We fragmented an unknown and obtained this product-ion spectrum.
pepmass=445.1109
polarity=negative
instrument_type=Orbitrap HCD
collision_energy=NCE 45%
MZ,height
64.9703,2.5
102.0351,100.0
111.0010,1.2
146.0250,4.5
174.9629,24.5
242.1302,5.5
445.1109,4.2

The [M-H]- assignment implies a neutral mass of 445.1109 + 1.0073 = 446.1182 Da.
formula_candidates=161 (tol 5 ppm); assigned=C21H23ClN4O3S; error=+0.5 ppm; rdbe=12
Subformula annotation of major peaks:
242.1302 C14H16N3O-, loss of C7H6ClNO2S
174.9629 C6H4ClO2S-, loss of C15H18N4O
Substructures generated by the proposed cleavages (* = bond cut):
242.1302 *c1nn(CCN2CCCC2)c(=O)c2ccccc12
174.9629 *S(=O)(=O)c1cccc(Cl)c1
Result: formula C21H23ClN4O3S, SMILES O=c1c2ccccc2c(CNS(=O)(=O)c2cccc(Cl)c2)nn1CCN1CCCC1
